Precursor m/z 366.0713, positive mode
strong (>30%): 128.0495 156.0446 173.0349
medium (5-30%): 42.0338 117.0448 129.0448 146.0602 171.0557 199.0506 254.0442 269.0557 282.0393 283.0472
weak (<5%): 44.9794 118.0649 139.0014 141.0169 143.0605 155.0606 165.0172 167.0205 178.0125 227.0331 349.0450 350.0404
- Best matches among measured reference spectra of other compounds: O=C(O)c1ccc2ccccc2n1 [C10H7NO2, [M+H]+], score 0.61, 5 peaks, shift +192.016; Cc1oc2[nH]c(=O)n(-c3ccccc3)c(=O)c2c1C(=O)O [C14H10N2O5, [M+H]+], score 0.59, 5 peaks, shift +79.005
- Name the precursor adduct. [M+H]+
- What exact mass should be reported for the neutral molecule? 365.0634
- Determine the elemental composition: C19H12FN3O2S
- Give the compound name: Afizagabar
- Any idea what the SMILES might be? CC1=NN=C(c2cc3c(F)cccc3s2)c2cc3oc(=O)[nH]c3cc2C1
- Instrument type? Orbitrap ID-X
- CE: NCE 60%
